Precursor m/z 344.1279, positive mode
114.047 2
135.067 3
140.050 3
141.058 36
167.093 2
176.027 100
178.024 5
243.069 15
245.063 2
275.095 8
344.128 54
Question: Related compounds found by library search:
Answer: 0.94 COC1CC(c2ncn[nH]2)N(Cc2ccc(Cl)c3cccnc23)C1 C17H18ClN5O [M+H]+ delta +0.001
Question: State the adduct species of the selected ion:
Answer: [M+H]+
Question: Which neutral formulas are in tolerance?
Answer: C17H18ClN5O (+1.9 ppm), C15H23ClN3O2P (-3.0 ppm), C19H18FNO4 (-4.0 ppm), C10H20F2N5O4P (-4.3 ppm); 69 CHNOPSFCl formulas within 10 ppm
Question: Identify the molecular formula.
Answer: C17H18ClN5O
Question: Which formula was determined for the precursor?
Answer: C17H19ClN5O+
Question: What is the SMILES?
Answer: COC1CC(c2ncn[nH]2)N(Cc2cc(Cl)cc3cccnc23)C1
Question: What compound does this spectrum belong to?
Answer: 6-chloro-8-{[(2S,4R)-4-methoxy-2-(1H-1,2,4-triazol-5-yl)pyrrolidin-1-yl]methyl}quinoline
Question: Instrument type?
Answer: Bruker timsTOF Pro 2
Question: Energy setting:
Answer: stepped 20/40/60 eV
Question: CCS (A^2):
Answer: 175.8
